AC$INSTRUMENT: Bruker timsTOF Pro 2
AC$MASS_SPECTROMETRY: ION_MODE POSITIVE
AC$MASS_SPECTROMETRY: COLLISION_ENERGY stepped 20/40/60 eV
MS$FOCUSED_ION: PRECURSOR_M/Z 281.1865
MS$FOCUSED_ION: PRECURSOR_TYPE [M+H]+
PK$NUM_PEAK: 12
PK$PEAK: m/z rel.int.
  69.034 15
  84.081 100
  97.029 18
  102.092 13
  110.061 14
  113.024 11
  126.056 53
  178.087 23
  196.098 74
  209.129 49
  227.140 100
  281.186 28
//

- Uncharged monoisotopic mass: 280.1787
- What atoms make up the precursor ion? C15H25N2O3+
- Write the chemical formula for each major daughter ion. 227.140 C11H19N2O3+, 196.098 C10H14NO3+, 84.081 C5H10N+
- Fragment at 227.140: C11H19N2O3+
- Which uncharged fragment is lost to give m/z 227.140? C4H6
- Are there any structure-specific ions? 84.081 = tetrahydropyridinium (piperidine type)
- Formula: C15H24N2O3
- Anyone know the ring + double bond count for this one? 5
- Substructures: amide; piperidine
- Structure, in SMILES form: CNC(=O)C1(C(=O)N2CCCC(OCC3CC3)C2)CC1
